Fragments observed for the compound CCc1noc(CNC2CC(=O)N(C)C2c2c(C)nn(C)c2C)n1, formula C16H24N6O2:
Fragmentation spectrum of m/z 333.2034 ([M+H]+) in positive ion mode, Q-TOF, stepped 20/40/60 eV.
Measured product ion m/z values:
m/z 302.162  100 [C15H20N5O2+], 223.120  84 [C10H15N4O2+], 125.072  38 [C6H9N2O+], 123.093  34 [C7H11N2+], 204.114  17 [C11H14N3O+], 147.093  14 [C9H11N2+], 176.119  13 [C10H14N3+], 111.092  12 [C6H11N2+], 162.104  11 [C9H12N3+], 206.130  8 [C11H16N3O+], 235.156  8 [C12H19N4O+], 219.125  6 [C11H15N4O+], 333.204  6 [C16H25N6O2+], 96.045  6 [C5H6NO+], 135.093  6 [C8H11N2+], 161.099  6, 149.108  6 [C9H13N2+], 160.090  5 [C9H10N3+], 274.130  5 [C13H16N5O2+]
